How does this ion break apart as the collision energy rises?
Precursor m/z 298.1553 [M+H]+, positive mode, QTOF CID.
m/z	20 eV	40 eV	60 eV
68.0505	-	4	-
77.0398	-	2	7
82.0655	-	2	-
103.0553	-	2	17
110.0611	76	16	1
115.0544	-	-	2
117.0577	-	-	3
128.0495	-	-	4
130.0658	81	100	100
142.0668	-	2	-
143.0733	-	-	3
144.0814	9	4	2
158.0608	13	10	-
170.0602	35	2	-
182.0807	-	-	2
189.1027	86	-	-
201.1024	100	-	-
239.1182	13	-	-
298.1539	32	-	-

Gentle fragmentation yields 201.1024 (C12H13N2O+) as the main ion, while stronger fragmentation makes 130.0658 (C9H8N+) the main ion.
Fragments: 201.1024 C12H13N2O+; 189.1027 C11H13N2O+; 170.0602 C11H8NO+; 158.0608 C10H8NO+; 130.0658 C9H8N+; 110.0611 C6H8NO+
Formula: C17H19N3O2
Smiles: c1ccc2[nH]cc(CC(=O)N(C)Cc3c(C)noc3C)c2c1
Name: N-[(3,5-dimethyl-1,2-oxazol-4-yl)methyl]-2-(1H-indol-3-yl)-N-methylacetamide
